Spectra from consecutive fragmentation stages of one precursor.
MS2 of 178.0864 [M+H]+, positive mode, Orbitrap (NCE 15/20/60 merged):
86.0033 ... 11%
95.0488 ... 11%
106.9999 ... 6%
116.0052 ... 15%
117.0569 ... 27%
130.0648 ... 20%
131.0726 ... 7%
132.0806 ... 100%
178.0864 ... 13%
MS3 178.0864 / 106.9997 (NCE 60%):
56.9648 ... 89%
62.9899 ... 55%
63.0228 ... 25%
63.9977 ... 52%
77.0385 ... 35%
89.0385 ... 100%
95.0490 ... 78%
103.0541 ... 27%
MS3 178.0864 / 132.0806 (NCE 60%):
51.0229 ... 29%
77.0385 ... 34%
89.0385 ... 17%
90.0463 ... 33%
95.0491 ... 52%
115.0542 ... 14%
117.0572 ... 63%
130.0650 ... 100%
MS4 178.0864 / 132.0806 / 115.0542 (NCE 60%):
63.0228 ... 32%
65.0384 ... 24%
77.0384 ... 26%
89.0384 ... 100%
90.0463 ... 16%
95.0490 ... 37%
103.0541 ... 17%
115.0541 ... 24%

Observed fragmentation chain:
C10H12NO2+, minus CH2O2 gives C9H10N+, minus H3N gives C9H7+
Q: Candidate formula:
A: C10H11NO2
Q: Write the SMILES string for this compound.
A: c1cccc(NC2(C(=O)O)CC2)c1
